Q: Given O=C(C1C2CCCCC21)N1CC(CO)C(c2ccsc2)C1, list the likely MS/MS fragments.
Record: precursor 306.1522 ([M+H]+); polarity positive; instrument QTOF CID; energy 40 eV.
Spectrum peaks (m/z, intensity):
# s [30-100%]
184.0799, 149.0430, 137.0428, 123.0809, 123.0278, 115.0544, 97.0112, 95.0865
# m [5-30%]
166.0683, 135.0287, 134.0178, 103.0551, 95.0513, 93.0713, 91.0564, 77.0400
Ion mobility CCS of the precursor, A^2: 268.7
